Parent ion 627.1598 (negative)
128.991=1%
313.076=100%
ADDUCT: [2M-H]-
NEUTRAL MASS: 314.0833
FORMULA: C14H16ClFN2O3
GROUPS: carboxylic acid, amide, tertiary amine, benzene ring, piperazine, aryl fluoride, aryl chloride
SMILES: Fc1ccc(C(=O)N2CCN(C(C)C(=O)O)CC2)c(Cl)c1
NAME: 2-[4-(2-chloro-4-fluorobenzoyl)piperazin-1-yl]propanoic acid
INSTRUMENT: Bruker timsTOF Pro 2
COLLISION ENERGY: 20/40/60 eV combined
CCS: 236.9
